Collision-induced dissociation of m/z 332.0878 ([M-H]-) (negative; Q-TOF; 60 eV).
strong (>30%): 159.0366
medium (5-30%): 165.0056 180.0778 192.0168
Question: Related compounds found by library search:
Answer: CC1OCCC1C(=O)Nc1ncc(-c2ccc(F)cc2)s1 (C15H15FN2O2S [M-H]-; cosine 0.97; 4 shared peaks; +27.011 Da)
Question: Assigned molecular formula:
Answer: C16H16FN3O2S
Question: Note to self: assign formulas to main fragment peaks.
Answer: 192.0168 C9H5FN2S-
Question: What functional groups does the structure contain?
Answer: amide; lactam; benzene ring; thiazole; aryl fluoride
Question: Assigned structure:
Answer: CN1CCC(C(=O)Nc2ncc(-c3cccc(F)c3)s2)CC1=O
